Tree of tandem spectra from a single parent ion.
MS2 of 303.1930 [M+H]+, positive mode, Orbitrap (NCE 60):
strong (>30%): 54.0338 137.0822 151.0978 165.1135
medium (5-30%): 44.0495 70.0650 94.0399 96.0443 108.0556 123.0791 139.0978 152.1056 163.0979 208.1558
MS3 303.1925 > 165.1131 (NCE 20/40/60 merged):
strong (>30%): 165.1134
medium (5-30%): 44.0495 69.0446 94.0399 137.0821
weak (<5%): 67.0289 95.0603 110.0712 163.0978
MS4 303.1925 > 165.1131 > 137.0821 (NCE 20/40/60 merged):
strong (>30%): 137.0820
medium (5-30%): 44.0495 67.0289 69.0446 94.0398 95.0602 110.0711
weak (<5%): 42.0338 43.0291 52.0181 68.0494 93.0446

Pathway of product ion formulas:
C15H23N6O+ -(C7H10N2O)-> C8H13N4+ -(C2H4)-> C6H9N4+
- MolecularFormula: C15H22N6O
- Propose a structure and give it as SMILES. n1cc(CN2CCN(c3ccnc(NCC)n3)CC2)c(C)o1
- What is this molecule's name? N-ethyl-4-{4-[(5-methyl-1,2-oxazol-4-yl)methyl]piperazin-1-yl}pyrimidin-2-amine
